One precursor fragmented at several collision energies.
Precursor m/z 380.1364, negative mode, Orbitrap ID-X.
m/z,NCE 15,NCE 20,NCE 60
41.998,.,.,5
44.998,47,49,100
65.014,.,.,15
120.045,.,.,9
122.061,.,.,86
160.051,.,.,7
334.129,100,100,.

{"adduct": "[M+HCOO]-", "fragments": "334.129 C18H16N5O2-, 122.061 C7H8NO-", "formula": "C18H17N5O2", "name": "Lck inhibitor 2", "smiles": "Cc1ccc(O)cc1Nc1ccnc(Nc2cccc(C(N)=O)c2)n1"}
